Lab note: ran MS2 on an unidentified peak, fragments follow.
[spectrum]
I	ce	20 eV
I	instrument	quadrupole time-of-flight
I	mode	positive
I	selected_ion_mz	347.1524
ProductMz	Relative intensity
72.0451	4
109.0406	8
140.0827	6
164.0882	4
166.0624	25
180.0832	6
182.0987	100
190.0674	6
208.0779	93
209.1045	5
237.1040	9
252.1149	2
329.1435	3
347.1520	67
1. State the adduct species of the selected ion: [M+H]+
2. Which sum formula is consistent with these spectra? C17H19FN4O3
3. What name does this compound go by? N-[(3-cyclopropyl-1,2,4-oxadiazol-5-yl)methyl]-2-(3-fluorophenyl)morpholine-4-carboxamide
4. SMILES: O=C(NCc1nc(C2CC2)no1)N1CCOC(c2cccc(F)c2)C1
